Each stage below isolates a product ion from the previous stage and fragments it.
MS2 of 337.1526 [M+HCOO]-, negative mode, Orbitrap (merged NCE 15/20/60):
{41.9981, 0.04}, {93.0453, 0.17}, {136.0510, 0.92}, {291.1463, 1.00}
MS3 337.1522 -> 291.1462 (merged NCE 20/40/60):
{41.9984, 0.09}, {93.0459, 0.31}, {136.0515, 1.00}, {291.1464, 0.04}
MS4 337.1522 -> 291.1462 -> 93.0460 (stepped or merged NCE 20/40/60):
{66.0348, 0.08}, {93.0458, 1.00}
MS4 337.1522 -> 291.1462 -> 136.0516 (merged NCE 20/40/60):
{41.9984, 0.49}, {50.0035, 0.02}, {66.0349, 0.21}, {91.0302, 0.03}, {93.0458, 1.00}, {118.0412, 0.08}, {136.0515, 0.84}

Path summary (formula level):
C15H21N4O5- -(CH2O2)-> C14H19N4O3- -(C9H14N2O3)-> C5H5N2-
C15H21N4O5- -(CH2O2)-> C14H19N4O3- -(C8H13NO2)-> C6H6N3O-
Q: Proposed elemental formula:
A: C14H20N4O3
Q: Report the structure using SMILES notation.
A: O1CCC(NC(=O)Nc2ccc(C(N)=O)nc2)CC1(C)C
